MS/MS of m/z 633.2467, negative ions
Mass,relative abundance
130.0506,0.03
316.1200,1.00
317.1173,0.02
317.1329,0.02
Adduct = [2M-H]-
Formula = C17H19NO5
Fragments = 316.1200 C17H18NO5-; 130.0506 C5H8NO3-
Smiles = C(C(=O)N1CCOC(C(=O)O)C1)c1coc2cc(C)c(C)cc12
Instrument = Bruker timsTOF Pro 2
Collision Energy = 20 eV
Ccs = 238.5
